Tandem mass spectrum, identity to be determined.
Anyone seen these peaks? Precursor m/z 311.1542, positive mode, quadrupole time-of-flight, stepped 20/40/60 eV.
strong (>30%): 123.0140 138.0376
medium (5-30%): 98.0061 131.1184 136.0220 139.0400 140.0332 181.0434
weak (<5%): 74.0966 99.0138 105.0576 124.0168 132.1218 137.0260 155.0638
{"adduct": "[M+H]+", "formula": "C14H22N4O2S", "smiles": "CC(C)CNC(=O)CNC(=O)NC(c1nccs1)C1CC1"}
